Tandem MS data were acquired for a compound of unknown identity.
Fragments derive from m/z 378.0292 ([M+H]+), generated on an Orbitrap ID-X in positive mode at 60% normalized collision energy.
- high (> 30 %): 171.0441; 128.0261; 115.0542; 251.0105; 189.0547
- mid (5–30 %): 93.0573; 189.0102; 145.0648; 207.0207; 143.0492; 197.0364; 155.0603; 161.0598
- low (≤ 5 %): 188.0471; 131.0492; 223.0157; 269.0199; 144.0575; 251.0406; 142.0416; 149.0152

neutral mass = 377.0220
precursor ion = C17H14ClNO5P+
fragments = 171.0441 C11H7O2+; 145.0648 C10H9O+; 128.0261 C6H7ClN+; 115.0542 C9H7+; 93.0573 C6H7N+
formula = C17H13ClNO5P
groups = amide, phosphate, benzene ring, aryl chloride
smiles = O=C(Nc1ccc(Cl)cc1)c1cc2ccccc2cc1OP(=O)(O)O
name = Naphthol AS-E phosphate
